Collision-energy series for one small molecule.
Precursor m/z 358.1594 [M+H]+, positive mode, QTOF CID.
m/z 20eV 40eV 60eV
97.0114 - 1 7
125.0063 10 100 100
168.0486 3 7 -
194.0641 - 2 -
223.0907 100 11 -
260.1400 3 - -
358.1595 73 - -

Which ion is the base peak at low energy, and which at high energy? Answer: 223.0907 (C11H15N2OS+) and 125.0063 (C6H5OS+), respectively.
Fragments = 223.0907 C11H15N2OS+, 125.0063 C6H5OS+
Formula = C19H23N3O2S
Smiles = Cc1ccc(C(=O)N2CCN(CC(=O)N(C)c3ccccc3)CC2)s1
